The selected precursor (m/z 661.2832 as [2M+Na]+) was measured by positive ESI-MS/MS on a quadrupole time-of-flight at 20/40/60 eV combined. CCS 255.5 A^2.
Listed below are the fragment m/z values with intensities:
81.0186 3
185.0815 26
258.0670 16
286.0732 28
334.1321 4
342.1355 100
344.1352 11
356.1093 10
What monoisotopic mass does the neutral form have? 319.1467
Molecular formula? C15H21N5OS
Proposed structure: c1ccccc1CC(Sc1nnnn1C(C)(C)C)C(=O)NC
